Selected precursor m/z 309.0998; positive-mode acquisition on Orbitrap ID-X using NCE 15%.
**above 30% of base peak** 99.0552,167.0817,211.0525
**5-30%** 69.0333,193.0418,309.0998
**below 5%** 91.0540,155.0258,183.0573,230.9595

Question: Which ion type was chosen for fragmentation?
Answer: [M+H]+
Question: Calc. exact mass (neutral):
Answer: 308.0928
Question: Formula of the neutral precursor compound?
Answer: C15H17ClN2O3
Question: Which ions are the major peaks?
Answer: 211.0525 C11H12ClO2+, 167.0817 C8H11N2O2+, 99.0552 C4H7N2O+
Question: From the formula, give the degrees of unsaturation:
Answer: 8
Question: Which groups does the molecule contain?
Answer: amide; benzene ring; aryl chloride
Question: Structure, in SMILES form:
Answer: Cc1cc(NC(=O)CCCOc2ccc(Cl)cc2C)no1
